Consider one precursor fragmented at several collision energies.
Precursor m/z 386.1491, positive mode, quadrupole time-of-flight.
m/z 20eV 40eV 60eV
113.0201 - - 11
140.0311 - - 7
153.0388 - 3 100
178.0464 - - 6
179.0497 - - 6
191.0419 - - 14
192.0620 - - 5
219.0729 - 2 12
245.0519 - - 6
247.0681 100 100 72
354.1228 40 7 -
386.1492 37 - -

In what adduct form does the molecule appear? [M+H]+. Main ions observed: 354.1228 C17H16F4N3O+; 247.0681 C13H9F2N2O+; 219.0729 C12H9F2N2+; 191.0419 C10H5F2N2+; 113.0201 C6H3F2+. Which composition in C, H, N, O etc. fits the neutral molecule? C18H19F4N3O2. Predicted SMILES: COCCN(CC(F)F)C(=O)c1nn(-c2ccc(F)c(F)c2)c2c1CCC2.
